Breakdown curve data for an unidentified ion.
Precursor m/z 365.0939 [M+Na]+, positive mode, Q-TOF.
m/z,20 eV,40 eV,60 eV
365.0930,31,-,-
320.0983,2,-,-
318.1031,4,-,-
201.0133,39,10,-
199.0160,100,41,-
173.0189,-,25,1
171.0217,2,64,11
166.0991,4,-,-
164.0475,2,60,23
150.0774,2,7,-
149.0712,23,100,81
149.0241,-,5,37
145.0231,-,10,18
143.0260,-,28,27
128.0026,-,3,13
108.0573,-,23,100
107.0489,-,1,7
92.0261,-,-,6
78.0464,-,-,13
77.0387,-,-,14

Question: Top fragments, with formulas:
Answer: 201.0133 C10H5N2OS+, 164.0475 C10H7NNa+, 149.0712 C8H9N2O+, 108.0573 C7H8O+, 78.0464 C6H6+, 77.0387 C6H5+
Question: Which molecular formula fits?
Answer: C18H18N2O3S
Question: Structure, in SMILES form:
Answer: O=C(c1ccccc1)N1CSCC1C(=O)Nc1ccc(OC)cc1
Question: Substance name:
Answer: (4R)-3-benzoyl-N-(4-methoxyphenyl)-1,3-thiazolidine-4-carboxamide
